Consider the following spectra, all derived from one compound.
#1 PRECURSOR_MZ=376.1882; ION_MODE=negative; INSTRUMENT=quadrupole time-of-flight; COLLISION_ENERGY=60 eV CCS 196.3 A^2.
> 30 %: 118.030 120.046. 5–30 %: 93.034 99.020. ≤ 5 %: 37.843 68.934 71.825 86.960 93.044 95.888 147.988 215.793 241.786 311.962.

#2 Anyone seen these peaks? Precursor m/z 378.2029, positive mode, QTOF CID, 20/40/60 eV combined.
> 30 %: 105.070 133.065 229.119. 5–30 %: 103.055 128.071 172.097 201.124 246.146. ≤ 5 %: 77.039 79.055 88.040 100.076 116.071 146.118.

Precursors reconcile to 377.1955 from 376.1882 as [M-H]-, 377.1956 from 378.2029 as [M+H]+.
Which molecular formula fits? C19H27N3O5. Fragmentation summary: from the [M-H]- precursor, 120.046 C7H6NO-; 118.030 C7H4NO-; 99.020 C3H3N2O2-; 93.044 C5H5N2-; 93.034 C6H5O-. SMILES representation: CCOCC1CN(C(=O)NCC(=O)NC2CCOc3ccccc32)CCO1.
